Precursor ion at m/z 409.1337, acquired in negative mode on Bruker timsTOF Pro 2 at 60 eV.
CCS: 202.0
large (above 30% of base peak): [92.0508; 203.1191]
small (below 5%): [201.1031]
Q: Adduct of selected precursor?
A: [M-H]-
Q: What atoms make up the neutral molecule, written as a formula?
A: C21H22N4O3S
Q: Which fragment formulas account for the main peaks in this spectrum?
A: 203.1191 C12H15N2O-; 201.1031 C12H13N2O-; 92.0508 C6H6N-
Q: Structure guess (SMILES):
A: N(C(=O)N1CCC(C(=O)Nc2ccccc2)CC1)c1nc2c(OC)cccc2s1
